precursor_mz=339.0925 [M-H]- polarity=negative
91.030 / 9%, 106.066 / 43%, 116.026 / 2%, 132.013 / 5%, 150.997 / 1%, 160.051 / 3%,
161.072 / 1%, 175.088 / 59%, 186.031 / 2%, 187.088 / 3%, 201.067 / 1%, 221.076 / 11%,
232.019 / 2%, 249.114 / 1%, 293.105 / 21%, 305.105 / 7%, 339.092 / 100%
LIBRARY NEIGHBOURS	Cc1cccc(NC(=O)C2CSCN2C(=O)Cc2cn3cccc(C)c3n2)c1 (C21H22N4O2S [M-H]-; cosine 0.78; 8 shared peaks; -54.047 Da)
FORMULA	C17H16N4O2S
NEUTRAL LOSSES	H2S (hydrogen sulfide) to 305.105
RDBE	12
SMILES	Cc1ccc(NC(=O)C2CSCN2C(=O)c2c[nH]c(C#N)c2)cc1
INSTRUMENT	Bruker timsTOF Pro 2
COLLISION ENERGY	20/40/60 eV combined
CCS	185.5
